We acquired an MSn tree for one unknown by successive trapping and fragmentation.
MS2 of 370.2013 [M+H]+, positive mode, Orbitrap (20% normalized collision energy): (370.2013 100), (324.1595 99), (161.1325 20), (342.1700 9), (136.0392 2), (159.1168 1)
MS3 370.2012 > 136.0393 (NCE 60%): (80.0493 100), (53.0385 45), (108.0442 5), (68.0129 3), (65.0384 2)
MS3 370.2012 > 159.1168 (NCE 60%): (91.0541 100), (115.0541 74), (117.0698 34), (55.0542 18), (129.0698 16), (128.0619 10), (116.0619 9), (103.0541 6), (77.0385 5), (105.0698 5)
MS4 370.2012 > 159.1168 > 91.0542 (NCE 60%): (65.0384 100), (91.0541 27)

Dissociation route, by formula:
C22H28NO4+ -(C15H22O2)-> C7H6NO2+
C22H28NO4+ -(C10H13NO4)-> C12H15+ -(C5H8)-> C7H7+
{"formula": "C22H27NO4", "smiles": "CCOC(=O)c1cc(NC(=O)C(C)c2ccc(CC(C)C)cc2)ccc1O"}
